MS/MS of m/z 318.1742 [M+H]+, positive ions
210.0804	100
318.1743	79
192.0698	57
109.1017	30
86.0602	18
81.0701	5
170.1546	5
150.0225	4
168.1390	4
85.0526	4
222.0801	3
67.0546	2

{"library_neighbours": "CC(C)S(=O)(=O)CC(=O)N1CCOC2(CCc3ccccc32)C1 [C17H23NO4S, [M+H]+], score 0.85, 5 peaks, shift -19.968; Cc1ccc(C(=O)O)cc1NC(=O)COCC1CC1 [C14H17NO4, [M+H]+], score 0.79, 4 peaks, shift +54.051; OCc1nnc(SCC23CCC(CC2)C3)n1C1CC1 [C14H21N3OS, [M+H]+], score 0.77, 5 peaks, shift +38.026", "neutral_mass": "317.1661", "formula": "C15H27NO4S", "smiles": "CC(C)S(=O)(=O)CC(=O)N1CCOC2(CCCCCC2)C1", "instrument": "Bruker timsTOF Pro 2", "collision_energy": "stepped 20/40/60 eV", "ccs": "173.6"}
